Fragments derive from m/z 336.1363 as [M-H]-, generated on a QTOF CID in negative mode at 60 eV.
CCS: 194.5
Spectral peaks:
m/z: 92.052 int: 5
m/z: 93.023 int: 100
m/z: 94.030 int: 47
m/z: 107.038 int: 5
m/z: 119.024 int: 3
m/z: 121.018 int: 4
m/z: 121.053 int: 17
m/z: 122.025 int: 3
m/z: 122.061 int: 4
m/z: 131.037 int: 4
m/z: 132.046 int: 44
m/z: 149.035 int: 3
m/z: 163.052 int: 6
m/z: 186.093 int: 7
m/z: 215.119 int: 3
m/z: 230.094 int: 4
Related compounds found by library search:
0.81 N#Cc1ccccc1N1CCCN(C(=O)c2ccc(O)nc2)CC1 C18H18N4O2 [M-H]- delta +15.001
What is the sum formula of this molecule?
C19H19N3O3
Product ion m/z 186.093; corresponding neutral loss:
C7H6N2O2
Which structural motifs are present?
amide, benzene ring, pyridine, piperidine
Top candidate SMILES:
Cc1cccc2nc(C3CCN(C(=O)c4ccc(O)cn4)CC3)oc12
Identify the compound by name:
6-[4-(7-methyl-1,3-benzoxazol-2-yl)piperidine-1-carbonyl]pyridin-3-ol
